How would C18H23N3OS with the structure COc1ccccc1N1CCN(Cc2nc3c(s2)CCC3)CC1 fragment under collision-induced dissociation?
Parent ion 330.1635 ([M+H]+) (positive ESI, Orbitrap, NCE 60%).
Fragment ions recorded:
- 42.034|0.023 C2H4N+
- 70.065|0.281 C4H8N+
- 94.065|0.023 C6H8N+
- 97.011|0.128
- 111.026|0.032
- 134.060|0.051 C8H8NO+
- 135.068|0.054 C8H9NO+
- 138.037|1.000 C7H8NS+
- 150.091|0.449 C9H12NO+
- 162.091|0.082 C10H12NO+
- 190.110|0.312 C11H14N2O+
- 205.134|0.064 C12H17N2O+
